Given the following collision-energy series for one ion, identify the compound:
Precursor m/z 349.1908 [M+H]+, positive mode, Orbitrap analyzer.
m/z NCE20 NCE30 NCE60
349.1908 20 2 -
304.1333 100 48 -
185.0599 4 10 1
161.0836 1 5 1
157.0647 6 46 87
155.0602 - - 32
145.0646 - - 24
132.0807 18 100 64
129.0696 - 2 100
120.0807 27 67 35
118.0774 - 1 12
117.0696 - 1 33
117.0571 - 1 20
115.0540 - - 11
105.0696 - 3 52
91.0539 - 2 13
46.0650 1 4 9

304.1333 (C20H18NO2+) is most intense at low collision energy but is overtaken by 129.0696 (C10H9+) at high collision energy.
1. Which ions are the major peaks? 304.1333 C20H18NO2+; 157.0647 C11H9O+; 155.0602 C10H7N2+; 145.0646 C10H9O+; 132.0807 C9H10N+; 129.0696 C10H9+; 120.0807 C8H10N+; 118.0774 C9H10+
2. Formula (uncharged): C22H24N2O2
3. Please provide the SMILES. CN(C)C(CNC(=O)COc1ccc2ccccc2c1)c1ccccc1
